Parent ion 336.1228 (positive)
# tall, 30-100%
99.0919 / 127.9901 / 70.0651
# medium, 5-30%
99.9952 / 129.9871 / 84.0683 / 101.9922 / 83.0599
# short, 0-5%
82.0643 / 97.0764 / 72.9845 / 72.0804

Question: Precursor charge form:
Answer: [M+H]+
Question: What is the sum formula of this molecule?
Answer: C15H18ClN5O2
Question: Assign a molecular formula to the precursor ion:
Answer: C15H19ClN5O2+
Question: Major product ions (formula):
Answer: 127.9901 C5H3ClNO+; 99.9952 C4H3ClN+; 99.0919 C5H11N2+; 84.0683 C4H8N2+; 83.0599 C4H7N2+; 82.0643 C5H8N+; 70.0651 C4H8N+
Question: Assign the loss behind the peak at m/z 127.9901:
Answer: C10H16N4O
Question: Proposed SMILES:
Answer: O=C(c1cc(Cl)c[nH]1)N1CCN(Cc2noc(C3CC3)n2)CC1
Question: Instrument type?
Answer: Bruker timsTOF Pro 2
Question: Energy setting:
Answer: 60 eV
Question: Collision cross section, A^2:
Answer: 186.7
